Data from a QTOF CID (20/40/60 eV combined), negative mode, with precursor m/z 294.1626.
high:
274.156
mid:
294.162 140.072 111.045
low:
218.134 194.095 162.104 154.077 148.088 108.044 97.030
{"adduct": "[M-H]-", "formula": "C15H22FN3O2", "smiles": "Cn1cc2c(n1)CCCC2NC(=O)C1(CF)CCOCC1"}
